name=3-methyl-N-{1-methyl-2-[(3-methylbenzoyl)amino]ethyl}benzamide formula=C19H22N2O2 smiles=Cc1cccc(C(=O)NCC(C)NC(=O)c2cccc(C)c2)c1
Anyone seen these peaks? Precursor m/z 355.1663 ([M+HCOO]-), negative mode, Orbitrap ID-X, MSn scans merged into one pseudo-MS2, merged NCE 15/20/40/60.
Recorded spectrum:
mz,intensity
41.9984,93
44.9977,27
134.0610,100
174.0923,5
309.1609,60
